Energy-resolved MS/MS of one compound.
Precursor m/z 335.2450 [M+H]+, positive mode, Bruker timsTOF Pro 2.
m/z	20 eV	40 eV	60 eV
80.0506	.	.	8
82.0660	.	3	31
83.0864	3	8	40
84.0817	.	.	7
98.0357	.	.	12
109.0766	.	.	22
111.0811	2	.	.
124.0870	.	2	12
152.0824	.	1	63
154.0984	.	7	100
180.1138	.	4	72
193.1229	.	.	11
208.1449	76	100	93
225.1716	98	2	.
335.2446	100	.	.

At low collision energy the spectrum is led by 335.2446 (C18H31N4O2+); at high energy, 154.0984 (C7H12N3O+) takes over.
Top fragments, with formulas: 225.1716 C11H21N4O+, 208.1449 C11H18N3O+, 180.1138 C9H14N3O+, 154.0984 C7H12N3O+, 152.0824 C7H10N3O+, 124.0870 C6H10N3+, 109.0766 C6H9N2+, 98.0357 C3H4N3O+
Molecular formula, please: C18H30N4O2
Structure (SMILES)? c1(C(C)(C)C)nc(N2CCC(NC(=O)CC3CCCC3)CC2)no1
